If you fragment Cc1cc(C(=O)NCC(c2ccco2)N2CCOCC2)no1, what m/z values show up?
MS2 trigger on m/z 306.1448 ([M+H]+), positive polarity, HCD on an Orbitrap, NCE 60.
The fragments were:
STRONG (over 30%): 108.0441 [C6H6NO+], 128.0339, 136.0390 [C7H6NO2+] | MEDIUM (5 to 30%): 43.0177 [C2H3O+], 65.0383 [C5H5+], 80.0491 [C5H6N+], 81.0332 [C5H5O+], 83.0488 [C5H7O+], 84.0440 [C4H6NO+], 88.0754 [C4H10NO+], 109.0519 [C6H7NO+], 110.0233 [C5H4NO2+]
